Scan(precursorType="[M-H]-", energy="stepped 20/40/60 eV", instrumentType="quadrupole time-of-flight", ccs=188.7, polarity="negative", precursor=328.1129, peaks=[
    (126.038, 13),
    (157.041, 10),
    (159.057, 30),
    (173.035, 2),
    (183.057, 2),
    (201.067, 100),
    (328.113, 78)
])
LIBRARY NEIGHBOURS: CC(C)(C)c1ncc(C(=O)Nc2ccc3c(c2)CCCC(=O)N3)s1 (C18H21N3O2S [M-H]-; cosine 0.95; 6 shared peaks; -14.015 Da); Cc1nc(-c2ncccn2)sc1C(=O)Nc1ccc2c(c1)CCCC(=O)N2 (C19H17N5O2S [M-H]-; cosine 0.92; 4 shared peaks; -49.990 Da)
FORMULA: C17H19N3O2S
FRAGMENTS: 201.067 C11H9N2O2-; 159.057 C9H7N2O-; 157.041 C9H5N2O-; 126.038 C6H8NS-
RDBE: 10
SMILES: CC(C)c1ncc(C(=O)Nc2ccc3c(c2)CCCC(=O)N3)s1
NAME: N-(2-oxo-2,3,4,5-tetrahydro-1H-1-benzazepin-7-yl)-2-(propan-2-yl)-1,3-thiazole-5-carboxamide
